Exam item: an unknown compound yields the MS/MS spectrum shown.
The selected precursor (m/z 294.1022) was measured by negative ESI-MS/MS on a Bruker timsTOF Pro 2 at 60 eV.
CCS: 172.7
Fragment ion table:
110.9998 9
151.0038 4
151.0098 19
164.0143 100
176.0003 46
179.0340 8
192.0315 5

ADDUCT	[M-H]-
FORMULA	C14H18ClN3O2
GROUPS	carboxylic acid, tertiary amine, benzene ring, imidazole, aryl chloride
SMILES	C(c1nc2cc(Cl)ccc2n1C)N(CCC)CC(=O)O
